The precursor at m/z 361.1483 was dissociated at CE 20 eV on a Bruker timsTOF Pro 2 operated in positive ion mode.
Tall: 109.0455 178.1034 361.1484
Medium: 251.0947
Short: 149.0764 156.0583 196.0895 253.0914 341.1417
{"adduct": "[M+H]+", "formula": "C20H22ClFN2O", "smiles": "Clc1cc(C)cc(C)c1NC(=O)CN(Cc1ccc(F)cc1)C1CC1"}
